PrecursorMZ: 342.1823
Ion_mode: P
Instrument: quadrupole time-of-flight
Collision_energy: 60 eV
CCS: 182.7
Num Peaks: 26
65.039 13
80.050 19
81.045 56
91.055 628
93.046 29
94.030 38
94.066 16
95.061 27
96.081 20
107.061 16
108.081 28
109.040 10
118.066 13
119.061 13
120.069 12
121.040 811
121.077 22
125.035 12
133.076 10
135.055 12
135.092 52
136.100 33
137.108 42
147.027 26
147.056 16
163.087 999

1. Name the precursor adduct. [M+H]+
2. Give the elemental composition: C19H23N3O3
3. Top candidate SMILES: CC1CCn2ncc(C(=O)N(Cc3ccccc3)C(C)C(=O)O)c2C1
